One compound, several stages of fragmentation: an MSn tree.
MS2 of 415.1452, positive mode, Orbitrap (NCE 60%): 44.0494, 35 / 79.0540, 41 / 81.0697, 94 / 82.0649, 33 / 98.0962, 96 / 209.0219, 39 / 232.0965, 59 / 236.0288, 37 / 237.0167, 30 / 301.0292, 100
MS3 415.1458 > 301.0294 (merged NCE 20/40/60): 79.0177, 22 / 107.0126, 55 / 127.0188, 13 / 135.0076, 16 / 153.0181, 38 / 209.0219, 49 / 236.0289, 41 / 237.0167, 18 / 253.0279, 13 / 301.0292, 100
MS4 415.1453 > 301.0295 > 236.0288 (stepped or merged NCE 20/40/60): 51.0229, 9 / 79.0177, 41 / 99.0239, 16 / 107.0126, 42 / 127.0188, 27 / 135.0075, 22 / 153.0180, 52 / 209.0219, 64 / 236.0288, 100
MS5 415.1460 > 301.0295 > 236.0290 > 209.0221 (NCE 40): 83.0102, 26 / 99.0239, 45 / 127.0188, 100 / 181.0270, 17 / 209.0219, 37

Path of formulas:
C17H21F6N2O3+ -(C6H14N2)-> C11H7F6O3+
{"adduct": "[M+H]+", "formula": "C17H20F6N2O3", "class": "Benzenoids > Benzene and substituted derivatives > Benzoic acids and derivatives", "smiles": "O=C(NCC1CCCCN1)c1cc(OCC(F)(F)F)ccc1OCC(F)(F)F", "name": "flecainide"}
